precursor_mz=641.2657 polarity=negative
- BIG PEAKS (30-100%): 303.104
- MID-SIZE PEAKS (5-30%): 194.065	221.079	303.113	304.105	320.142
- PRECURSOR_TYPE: [2M-H]-
- Exact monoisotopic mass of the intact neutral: 321.1372
- Predicted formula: C13H19N7OS
- Precursor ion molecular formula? C26H37N14O2S2-
- Unsaturation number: 8
- Write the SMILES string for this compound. NCCc1nc(C(=O)N2CCCC(Cc3nnn[nH]3)C2)cs1
- State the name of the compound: 2-(4-{3-[(1H-1,2,3,4-tetrazol-5-yl)methyl]piperidine-1-carbonyl}-1,3-thiazol-2-yl)ethan-1-amine
- MS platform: Bruker timsTOF Pro 2
- Collision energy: 60 eV
- Collision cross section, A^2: 236.1
